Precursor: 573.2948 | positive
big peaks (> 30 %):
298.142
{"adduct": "[2M+Na]+", "formula": "C16H21NO3", "precursor_ion": "C32H42N2NaO6+", "rdbe": "7", "instrument": "Bruker timsTOF Pro 2", "collision_energy": "stepped 20/40 eV", "ccs": "238.9"}
